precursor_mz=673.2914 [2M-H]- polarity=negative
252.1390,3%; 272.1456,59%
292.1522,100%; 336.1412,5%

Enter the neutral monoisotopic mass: 337.1489
Empirical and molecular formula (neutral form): C18H21F2NO3
Assign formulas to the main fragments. 336.1412 C18H20F2NO3-, 292.1522 C17H20F2NO-, 272.1456 C17H19FNO-
Which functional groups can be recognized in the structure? carboxylic acid; amide; benzene ring; pyrrolidine
Translate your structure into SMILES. O=C(C1CCC(F)(F)CC1)N1CCC(C(=O)O)(c2ccccc2)C1
MS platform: Bruker timsTOF Pro 2
Energy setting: 40 eV
Collision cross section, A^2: 247.6
